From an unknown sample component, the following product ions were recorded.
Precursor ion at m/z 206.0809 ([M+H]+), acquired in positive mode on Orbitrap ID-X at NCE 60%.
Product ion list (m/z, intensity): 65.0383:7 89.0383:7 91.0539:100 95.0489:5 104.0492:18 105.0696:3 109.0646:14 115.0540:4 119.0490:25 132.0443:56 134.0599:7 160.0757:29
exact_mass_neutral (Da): 205.0739. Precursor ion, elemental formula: C11H12NO3+. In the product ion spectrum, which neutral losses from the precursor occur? CH2O2 (formic acid (or H2O + CO)) to 160.0757. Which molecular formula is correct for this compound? C11H11NO3. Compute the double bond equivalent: 7. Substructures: carboxylic acid; lactam; benzene ring. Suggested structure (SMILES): CC(C(=O)O)N1Cc2ccccc2C1=O.
